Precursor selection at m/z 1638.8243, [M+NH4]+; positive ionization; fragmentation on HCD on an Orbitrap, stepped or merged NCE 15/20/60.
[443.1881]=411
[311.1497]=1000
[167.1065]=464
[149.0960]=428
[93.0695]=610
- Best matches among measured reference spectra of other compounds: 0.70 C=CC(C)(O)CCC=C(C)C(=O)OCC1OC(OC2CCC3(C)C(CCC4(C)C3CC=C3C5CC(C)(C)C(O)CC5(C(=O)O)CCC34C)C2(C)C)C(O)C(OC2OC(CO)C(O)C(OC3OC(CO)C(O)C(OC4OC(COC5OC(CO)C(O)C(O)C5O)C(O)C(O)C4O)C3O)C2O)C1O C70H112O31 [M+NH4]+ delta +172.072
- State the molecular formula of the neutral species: C78H124O35
- Assign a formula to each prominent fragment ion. 167.1065 C10H15O2+, 149.0960 C10H13O+
- Ontology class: Terpene glycosides
- Biosynthetic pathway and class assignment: Terpenoids / Triterpenoids / Oleanane triterpenoids
- Write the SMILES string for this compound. C=CC(C)(O)CCC=C(C)C(=O)OC1C(O)C(CO)OC(OC(=O)C23CCC(C)(C)CC2C2=CCC4C5(C)CCC(OC6OC(COC7OCC(O)C(O)C7OC7OCC(O)C(O)C7O)C(O)C(O)C6O)C(C)(C)C5CCC4(C)C2(C)CC3)C1OC1OC(C)C(OC2OCC(O)C(OC3OCC(O)C(O)C3O)C2O)C(O)C1O
- Organisms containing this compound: Gleditsia sinensis
